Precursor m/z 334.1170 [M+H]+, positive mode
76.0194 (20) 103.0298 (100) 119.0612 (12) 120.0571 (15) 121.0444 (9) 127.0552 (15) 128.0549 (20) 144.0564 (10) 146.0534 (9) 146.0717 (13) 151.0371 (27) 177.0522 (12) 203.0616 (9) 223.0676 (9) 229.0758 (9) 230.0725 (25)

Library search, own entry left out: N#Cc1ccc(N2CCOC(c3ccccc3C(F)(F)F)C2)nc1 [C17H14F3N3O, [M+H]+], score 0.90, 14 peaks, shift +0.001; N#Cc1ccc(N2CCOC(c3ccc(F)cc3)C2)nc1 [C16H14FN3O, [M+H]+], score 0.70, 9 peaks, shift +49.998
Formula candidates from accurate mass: C12H20N3O6P (+2.3 ppm), C17H14F3N3O (+2.5 ppm), C17H20ClN3S (+9.2 ppm); 67 CHNOPSFCl formulas within 10 ppm
Deduce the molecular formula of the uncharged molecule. C17H14F3N3O
Molecular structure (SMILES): N#Cc1cccc(N2CCOC(c3ccccc3C(F)(F)F)C2)n1
Instrument: Bruker timsTOF Pro 2
Energy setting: 60 eV
